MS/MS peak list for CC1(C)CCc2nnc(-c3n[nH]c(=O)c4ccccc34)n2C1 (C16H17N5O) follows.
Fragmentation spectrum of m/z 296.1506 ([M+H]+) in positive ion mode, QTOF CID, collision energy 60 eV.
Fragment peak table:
128.051   35
130.030   88
172.051   100
198.068   39
227.081   95
240.089   51
CCS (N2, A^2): 172.3
